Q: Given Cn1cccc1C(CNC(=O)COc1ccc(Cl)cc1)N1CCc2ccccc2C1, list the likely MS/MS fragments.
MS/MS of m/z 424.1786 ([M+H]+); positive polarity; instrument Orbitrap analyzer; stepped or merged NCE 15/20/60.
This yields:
MZ	Abund	Annotation
291.0896	100	C15H16ClN2O2+
274.0629	4	C15H13ClNO2+
149.0710	4	C8H9N2O+
147.0917	5	C9H11N2+
146.0839	3	C9H10N2+
146.0601	3	C9H8NO+
141.0102	11	C7H6ClO+
135.0917	8	C8H11N2+
134.0963	5	C9H12N+
132.0806	10	C9H10N+
122.0838	11	C7H10N2+
120.0807	8	C8H10N+
118.0650	3	C8H8N+
113.0151	6	C6H6Cl+
108.0806	12	C7H10N+
107.0728	4	C7H9N+
106.0650	3	C7H8N+
94.0649	10	C6H8N+
80.0492	6	C5H6N+
